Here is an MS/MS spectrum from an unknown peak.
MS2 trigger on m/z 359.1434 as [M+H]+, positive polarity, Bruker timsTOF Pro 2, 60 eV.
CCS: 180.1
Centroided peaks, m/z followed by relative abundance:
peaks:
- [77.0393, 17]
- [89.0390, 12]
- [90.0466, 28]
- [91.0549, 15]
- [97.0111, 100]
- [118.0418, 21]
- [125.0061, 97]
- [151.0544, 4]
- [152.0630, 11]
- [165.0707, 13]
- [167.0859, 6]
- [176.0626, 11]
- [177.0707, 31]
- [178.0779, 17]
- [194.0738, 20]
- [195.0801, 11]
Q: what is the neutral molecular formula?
C19H22N2O3S
SMILES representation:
CC1CN(C(=O)c2ccccc2CS(=O)(=O)c2ccccc2)CCN1
